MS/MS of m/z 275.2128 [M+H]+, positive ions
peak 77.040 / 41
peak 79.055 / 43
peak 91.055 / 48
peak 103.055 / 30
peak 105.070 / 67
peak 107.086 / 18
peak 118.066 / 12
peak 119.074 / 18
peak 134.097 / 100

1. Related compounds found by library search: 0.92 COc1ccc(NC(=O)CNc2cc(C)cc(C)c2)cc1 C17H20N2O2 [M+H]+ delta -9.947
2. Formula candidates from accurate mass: C14H27FN2O2 (-0.5 ppm), C16H31ClO (-3.0 ppm), C17H26N2O (+3.7 ppm), C14H30N2OS (-8.6 ppm), C10H23FN8 (+9.3 ppm); 6 CHNOPSFCl formulas within 10 ppm
3. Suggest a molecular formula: C17H26N2O
4. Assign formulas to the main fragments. 134.097 C9H12N+; 105.070 C8H9+; 91.055 C7H7+
5. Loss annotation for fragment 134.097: C8H15NO
6. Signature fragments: 77.040 = phenyl
7. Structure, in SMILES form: Cc1cc(C)cc(NCCC(=O)NC2CCCCC2)c1
8. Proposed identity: N-cyclohexyl-3-[(3,5-dimethylphenyl)amino]propanamide
9. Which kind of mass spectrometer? Bruker timsTOF Pro 2
10. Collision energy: 60 eV
11. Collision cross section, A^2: 177.6
